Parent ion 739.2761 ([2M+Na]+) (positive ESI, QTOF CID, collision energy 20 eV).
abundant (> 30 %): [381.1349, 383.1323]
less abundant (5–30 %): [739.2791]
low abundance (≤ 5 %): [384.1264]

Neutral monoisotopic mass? 358.1448. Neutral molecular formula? C20H23ClN2O2.
